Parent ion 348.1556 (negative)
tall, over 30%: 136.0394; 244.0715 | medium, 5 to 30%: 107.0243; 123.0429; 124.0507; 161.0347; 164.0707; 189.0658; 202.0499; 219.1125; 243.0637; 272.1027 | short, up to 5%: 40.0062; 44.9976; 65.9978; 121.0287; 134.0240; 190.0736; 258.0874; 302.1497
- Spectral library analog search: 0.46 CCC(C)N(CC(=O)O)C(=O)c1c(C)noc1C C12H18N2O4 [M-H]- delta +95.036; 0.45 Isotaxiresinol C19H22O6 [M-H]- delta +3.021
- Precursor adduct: [M+HCOO]-
- Deduce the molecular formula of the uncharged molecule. C16H21N3O3
- Which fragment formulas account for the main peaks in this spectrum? 272.1027 C14H14N3O3-, 244.0715 C12H10N3O3-, 107.0243 C5H3N2O-
- How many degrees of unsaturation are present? 8
- Structure, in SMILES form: CCOc1ccc(CNc2nc(=O)cc(C)[nH]2)cc1OCC
- Instrument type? Orbitrap ID-X
- Energy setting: 60% (normalized)
